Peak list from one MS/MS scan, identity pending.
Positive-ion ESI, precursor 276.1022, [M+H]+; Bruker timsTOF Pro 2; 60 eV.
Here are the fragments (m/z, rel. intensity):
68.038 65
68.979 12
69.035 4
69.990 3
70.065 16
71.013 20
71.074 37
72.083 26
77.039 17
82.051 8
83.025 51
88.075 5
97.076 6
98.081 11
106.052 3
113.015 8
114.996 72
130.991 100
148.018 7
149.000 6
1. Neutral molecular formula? C10H17N3O4S
2. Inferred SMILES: CCn1nccc1S(=O)(=O)NC(C(=O)O)C(C)C
